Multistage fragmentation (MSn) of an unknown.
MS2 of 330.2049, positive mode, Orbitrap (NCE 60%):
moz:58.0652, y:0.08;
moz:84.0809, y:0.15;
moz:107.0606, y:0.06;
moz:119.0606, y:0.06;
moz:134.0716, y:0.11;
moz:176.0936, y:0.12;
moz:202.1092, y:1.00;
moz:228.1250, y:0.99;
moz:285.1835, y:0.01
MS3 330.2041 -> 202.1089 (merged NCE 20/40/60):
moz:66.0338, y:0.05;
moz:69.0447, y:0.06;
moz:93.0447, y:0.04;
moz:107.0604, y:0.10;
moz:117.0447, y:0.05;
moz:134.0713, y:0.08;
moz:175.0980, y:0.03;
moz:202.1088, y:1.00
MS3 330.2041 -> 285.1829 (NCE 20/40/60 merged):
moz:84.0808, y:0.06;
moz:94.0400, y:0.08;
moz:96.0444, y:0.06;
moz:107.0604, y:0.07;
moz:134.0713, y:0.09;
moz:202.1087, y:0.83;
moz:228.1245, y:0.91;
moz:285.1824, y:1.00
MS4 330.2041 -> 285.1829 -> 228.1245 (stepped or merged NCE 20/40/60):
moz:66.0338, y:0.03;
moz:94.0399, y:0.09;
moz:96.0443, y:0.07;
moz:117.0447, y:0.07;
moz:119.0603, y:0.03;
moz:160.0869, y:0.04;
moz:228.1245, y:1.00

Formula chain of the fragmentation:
C16H24N7O+ -(C6H12N2O)-> C10H12N5+
C16H24N7O+ -(CH3NO)-> C15H21N6+ -(C3H7N)-> C12H14N5+
Name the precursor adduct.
[M+H]+
What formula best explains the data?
C16H23N7O
Structure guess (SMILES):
Cc1cc(-n2cccn2)nc(N2CCN(C(C)(C)C(N)=O)CC2)n1
